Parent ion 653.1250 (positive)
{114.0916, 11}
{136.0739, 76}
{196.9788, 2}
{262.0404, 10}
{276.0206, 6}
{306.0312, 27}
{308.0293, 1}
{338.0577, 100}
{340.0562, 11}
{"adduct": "[2M+Na]+", "formula": "C14H15ClFNO4", "precursor_ion": "C28H30Cl2F2N2NaO8+", "fragments": "262.0404 C12H11ClFNNaO+, 136.0739 C6H11NNaO+, 114.0916 C6H12NO+", "smiles": "O=C(c1c(F)cccc1Cl)N1CCCC1(COC)C(=O)O", "instrument": "Bruker timsTOF Pro 2", "collision_energy": "60 eV", "ccs": "231.9"}
